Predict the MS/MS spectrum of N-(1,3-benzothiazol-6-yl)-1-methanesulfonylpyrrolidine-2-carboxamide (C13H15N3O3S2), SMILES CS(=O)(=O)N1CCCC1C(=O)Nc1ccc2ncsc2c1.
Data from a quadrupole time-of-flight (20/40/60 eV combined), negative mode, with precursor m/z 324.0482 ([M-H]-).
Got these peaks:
strong (>30%): 246.071 [C12H12N3OS-] 149.018 [C7H5N2S-]
medium (5-30%): 324.048 [C13H14N3O3S2-] 115.030 174.023 [C6H8NO3S-]
weak (<5%): 78.986 [CH3O2S-] 91.030 [C5H3N2-]
Ion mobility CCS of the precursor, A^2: 184.6
